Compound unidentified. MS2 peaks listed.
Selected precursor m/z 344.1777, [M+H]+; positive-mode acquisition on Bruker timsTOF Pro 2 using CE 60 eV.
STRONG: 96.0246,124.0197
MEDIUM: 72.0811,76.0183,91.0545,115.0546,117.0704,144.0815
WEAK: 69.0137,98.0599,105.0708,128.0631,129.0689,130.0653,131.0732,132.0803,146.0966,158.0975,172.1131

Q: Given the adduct [M+H]+, what is the neutral mass? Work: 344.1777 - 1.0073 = 343.1704 Da.
Taking C19H22FN3O2 from the 44 candidates at 10 ppm (+2.4 ppm error, RDBE 10).
Product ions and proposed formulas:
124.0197 C6H3FNO+, loss of C13H20N2O
117.0704 C9H9+, loss of C10H14FN3O2
115.0546 C9H7+, loss of C10H16FN3O2
96.0246 C5H3FN+, loss of C14H20N2O2
91.0545 C7H7+, loss of C12H16FN3O2; benzyl/tropylium
Fragment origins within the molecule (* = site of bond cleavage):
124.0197 *C(=O)c1ccncc1F
96.0246 *c1ccncc1F
91.0545 *C(*)c1ccccc1
With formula C19H22FN3O2, the structure that explains the spectrum is CCN1CCOC(CNC(=O)c2ccncc2F)C1c1ccccc1.
